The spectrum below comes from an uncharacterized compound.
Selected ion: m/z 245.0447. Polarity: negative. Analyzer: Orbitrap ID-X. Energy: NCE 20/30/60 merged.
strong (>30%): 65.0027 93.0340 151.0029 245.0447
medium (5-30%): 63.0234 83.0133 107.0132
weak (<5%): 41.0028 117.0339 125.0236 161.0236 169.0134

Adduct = [M-H]-
Neutral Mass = 246.0528
Fragments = 151.0029 C7H3O4-, 107.0132 C6H3O2-, 93.0340 C6H5O-, 63.0234 C5H3-
Formula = C13H10O5
Groups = ketone, phenol, benzene ring
Smiles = O=C(c1ccc(O)cc1)c1c(O)cc(O)cc1O
Name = iriflophenone
Reported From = Iris potaninii, Iris domestica
